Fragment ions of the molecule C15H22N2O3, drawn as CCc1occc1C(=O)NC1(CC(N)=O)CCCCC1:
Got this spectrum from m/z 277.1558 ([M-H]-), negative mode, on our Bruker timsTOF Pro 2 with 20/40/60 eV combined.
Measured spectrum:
LARGE	277.157 [C15H21N2O3-] 138.056 [C7H8NO2-]
MEDIUM	218.119 [C13H16NO2-] 138.092 [C8H12NO-]
SMALL	95.050 [C6H7O-] 259.146 [C15H19N2O2-]
